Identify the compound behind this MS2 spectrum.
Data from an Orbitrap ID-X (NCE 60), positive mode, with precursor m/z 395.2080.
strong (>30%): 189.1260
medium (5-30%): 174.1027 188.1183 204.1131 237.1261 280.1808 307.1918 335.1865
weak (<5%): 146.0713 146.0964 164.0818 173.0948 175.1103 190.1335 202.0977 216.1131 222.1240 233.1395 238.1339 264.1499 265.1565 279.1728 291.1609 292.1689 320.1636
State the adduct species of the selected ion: [M+H]+. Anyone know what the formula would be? C22H26N4O3. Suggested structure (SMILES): c1(C(C)C)cc(C(=O)NC(Cc2ccccc2)C(=O)OC)c2c(C)nn(C)c2n1. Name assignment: EiM08-20278.
